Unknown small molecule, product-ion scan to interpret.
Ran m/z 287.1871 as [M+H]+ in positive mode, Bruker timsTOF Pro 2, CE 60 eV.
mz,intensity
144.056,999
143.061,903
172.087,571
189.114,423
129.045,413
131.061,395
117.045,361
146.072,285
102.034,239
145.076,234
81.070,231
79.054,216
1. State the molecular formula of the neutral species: C16H22N4O
2. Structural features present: aniline nitrogen, benzene ring, pyrimidine
3. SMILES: CN(C)c1nc(NC2CCCOCC2)nc2ccccc12
4. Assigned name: N4,N4-dimethyl-N2-(oxepan-4-yl)quinazoline-2,4-diamine
